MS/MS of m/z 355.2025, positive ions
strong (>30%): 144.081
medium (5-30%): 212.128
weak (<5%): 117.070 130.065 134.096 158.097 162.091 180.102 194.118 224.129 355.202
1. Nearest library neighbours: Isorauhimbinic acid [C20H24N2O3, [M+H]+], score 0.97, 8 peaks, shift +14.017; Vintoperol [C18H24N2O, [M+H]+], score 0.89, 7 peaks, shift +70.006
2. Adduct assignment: [M+H]+
3. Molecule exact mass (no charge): 354.1943
4. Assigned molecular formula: C21H26N2O3
5. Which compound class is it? Alkaloids and derivatives / Yohimbine alkaloids
6. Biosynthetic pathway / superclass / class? Alkaloids / Tryptophan alkaloids / Yohimbine-like alkaloids
7. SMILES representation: c12ccccc1c1c([nH]2)C2CC3C(CCC(O)C3C(=O)OC)CN2CC1
8. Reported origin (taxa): Catharanthus roseus, Rauvolfia serpentina, Uncaria callophylla, Catharanthus lanceus and 34 more
9. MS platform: Orbitrap ID-X
10. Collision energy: NCE 45%
